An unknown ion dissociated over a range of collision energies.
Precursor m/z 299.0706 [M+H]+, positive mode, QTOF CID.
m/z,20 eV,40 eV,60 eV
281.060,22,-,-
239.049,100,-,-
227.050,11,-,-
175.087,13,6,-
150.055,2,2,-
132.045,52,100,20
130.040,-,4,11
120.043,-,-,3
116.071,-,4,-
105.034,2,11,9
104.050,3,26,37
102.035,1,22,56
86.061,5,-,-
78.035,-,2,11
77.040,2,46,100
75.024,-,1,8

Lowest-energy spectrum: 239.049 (C10H11N2O3S+) on top. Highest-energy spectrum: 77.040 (C6H5+) on top.
Fragments	281.060 C12H13N2O4S+, 239.049 C10H11N2O3S+, 227.050 C9H11N2O3S+, 132.045 C8H6NO+, 104.050 C7H6N+, 102.035 C7H4N+, 77.040 C6H5+
Formula	C12H14N2O5S
Smiles	CN(CCC(=O)O)S(=O)(=O)Cc1noc2ccccc12
